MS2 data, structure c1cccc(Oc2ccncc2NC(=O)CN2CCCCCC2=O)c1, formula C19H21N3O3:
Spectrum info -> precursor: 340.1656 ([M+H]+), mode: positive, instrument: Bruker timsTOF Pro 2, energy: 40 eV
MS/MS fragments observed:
126.0921 <100> = C7H12NO+
98.0974 <87> = C6H12N+
187.0875 <49> = C11H11N2O+
154.0871 <10> = C8H12NO2+
